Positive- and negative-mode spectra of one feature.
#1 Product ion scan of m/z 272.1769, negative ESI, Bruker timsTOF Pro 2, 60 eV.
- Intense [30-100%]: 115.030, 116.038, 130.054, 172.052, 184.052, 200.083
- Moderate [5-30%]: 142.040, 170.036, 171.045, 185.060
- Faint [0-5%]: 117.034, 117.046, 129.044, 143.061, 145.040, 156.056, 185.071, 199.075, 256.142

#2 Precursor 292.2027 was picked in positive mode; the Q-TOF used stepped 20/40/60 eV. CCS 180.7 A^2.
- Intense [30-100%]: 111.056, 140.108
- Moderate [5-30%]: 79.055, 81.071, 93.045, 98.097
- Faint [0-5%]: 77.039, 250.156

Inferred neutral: 291.1947 from 272.1769 as [M-H-H2O]-; 291.1954 from 292.2027 as [M+H]+
1. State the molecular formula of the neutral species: C16H25N3O2
2. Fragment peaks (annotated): from the [M+H]+ precursor, 140.108 C8H14NO+, 111.056 C5H7N2O+, 98.097 C6H12N+, 93.045 C5H5N2+, 81.071 C6H9+
3. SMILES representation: CC(=O)NC1CCC(Nc2cccnc2OC(C)C)CC1
4. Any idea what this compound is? N-(4-{[2-(propan-2-yloxy)pyridin-3-yl]amino}cyclohexyl)acetamide
